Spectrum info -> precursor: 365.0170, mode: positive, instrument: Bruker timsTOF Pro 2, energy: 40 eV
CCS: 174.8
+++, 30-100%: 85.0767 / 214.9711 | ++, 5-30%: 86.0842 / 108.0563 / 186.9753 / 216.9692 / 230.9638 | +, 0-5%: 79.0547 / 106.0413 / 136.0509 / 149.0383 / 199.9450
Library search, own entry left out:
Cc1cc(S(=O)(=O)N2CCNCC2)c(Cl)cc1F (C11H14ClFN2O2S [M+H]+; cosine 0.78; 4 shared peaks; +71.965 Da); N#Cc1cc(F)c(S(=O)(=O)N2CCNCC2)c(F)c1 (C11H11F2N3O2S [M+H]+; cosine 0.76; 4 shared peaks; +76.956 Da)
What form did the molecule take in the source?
[M+H]+
What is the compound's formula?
C12H17BrN2O4S
What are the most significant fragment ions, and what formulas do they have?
199.9450 C7H5BrO2+; 186.9753 C7H8BrO+; 108.0563 C7H8O+; 86.0842 C4H10N2+; 85.0767 C4H9N2+
Neutral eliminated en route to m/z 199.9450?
C5H13N2O2S
Present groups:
methoxy; secondary amine; sulfonamide; benzene ring; piperazine; aryl bromide
Identity:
1-(2-bromo-4,5-dimethoxybenzenesulfonyl)piperazine
Top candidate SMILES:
COc1cc(Br)c(S(=O)(=O)N2CCNCC2)cc1OC
